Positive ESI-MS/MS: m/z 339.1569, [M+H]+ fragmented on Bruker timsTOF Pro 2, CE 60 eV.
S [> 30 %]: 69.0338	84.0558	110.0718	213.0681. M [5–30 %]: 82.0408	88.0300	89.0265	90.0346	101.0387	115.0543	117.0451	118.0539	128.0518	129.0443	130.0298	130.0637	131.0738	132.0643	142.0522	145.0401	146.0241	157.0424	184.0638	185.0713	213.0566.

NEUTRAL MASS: 338.1491
PRECURSOR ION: C17H19N6O2+
FRAGMENTS: 117.0451 C7H5N2+, 110.0718 C5H8N3+, 84.0558 C3H6N3+
FORMULA: C17H18N6O2
RDBE: 12
GROUPS: amide, benzene ring
SMILES: CC(NC(=O)c1cccc(-c2noc(C3CC3)n2)c1)c1ncnn1C
